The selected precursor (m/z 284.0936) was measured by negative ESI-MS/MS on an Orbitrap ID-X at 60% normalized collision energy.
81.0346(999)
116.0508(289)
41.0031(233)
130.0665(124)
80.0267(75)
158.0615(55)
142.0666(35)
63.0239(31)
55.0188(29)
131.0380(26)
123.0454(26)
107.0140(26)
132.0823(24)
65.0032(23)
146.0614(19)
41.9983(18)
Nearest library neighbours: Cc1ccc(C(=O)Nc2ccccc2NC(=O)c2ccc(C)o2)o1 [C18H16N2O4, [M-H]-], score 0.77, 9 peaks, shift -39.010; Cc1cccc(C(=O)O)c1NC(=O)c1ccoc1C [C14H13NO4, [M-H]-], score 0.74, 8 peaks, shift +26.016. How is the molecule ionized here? [M-H]-. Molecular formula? C16H15NO4. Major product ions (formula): 158.0615 C10H8NO-; 142.0666 C10H8N-; 130.0665 C9H8N-; 116.0508 C8H6N-; 81.0346 C5H5O-; 80.0267 C5H4O-; 63.0239 C5H3-; 41.0031 C2HO-. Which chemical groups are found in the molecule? carboxylic acid; amide; benzene ring; furan. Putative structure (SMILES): c1cc(C(=O)N2CC(CC(=O)O)c3ccccc32)oc1C.
